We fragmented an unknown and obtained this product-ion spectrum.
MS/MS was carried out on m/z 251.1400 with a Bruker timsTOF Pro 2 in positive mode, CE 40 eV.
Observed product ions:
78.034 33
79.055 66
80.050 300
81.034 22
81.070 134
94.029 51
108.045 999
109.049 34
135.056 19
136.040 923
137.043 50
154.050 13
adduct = [M+H]+
formula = C13H18N2O3
groups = amide; alcohol
smiles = O=C(NC1CCCCC1O)c1ncoc1C1CC1
